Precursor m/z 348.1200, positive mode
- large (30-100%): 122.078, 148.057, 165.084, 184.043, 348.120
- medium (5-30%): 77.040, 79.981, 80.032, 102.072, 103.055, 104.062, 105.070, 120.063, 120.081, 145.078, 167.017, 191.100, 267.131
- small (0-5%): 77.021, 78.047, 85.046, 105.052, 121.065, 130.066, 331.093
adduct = [M+H]+
formula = C14H19F2N3O3S
groups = sulfonamide, urea, benzene ring, pyrrolidine
smiles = CC(NC(=O)N1CCCC1C(F)F)c1cccc(S(N)(=O)=O)c1
name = (2S)-2-(difluoromethyl)-N-[1-(3-sulfamoylphenyl)ethyl]pyrrolidine-1-carboxamide
instrument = Bruker timsTOF Pro 2
collision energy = 20/40/60 eV combined
ccs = 176.4
